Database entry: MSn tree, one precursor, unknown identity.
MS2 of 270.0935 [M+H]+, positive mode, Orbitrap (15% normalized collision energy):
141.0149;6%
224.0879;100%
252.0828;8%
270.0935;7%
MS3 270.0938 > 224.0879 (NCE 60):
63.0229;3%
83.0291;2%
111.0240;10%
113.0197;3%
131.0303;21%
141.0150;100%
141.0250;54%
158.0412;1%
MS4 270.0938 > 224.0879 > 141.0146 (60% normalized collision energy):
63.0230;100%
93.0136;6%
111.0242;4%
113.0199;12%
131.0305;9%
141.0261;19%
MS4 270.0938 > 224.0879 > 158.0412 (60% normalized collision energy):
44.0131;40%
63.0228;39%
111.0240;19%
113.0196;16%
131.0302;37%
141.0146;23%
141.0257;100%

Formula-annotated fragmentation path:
C13H14F2NO3+ -(CH2O2)-> C12H12F2NO+ -(C5H9N)-> C7H3F2O+
C13H14F2NO3+ -(CH2O2)-> C12H12F2NO+ -(C5H6)-> C7H6F2NO+
{"formula": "C13H13F2NO3", "smiles": "O=C(NC1(C(=O)O)CCCC1)c1cc(F)ccc1F"}
